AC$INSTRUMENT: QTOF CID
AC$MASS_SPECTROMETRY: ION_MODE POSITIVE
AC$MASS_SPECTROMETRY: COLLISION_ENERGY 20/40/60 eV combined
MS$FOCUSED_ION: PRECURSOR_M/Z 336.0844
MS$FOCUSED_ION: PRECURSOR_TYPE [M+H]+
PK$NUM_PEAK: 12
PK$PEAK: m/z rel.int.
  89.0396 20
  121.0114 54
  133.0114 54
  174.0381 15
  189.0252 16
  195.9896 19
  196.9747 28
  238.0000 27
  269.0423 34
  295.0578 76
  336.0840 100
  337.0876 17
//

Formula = C15H17N3O2S2
Smiles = Cc1nc(S(=O)(=O)N(C)C(C)CC#N)c(-c2ccccc2)s1
Name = N-(1-cyanopropan-2-yl)-N,2-dimethyl-5-phenyl-1,3-thiazole-4-sulfonamide
